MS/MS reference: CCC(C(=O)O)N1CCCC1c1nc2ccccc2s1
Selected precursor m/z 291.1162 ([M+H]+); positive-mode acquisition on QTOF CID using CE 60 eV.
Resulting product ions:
>30%: m/z 128.108 / 156.103 / 110.097
5-30%: m/z 96.082 / 70.066 / 136.022 / 71.050 / 128.071 / 68.050 / 109.011 / 173.030 / 110.061
<5%: m/z 95.073 / 86.060 / 94.065 / 148.022 / 82.065 / 108.082
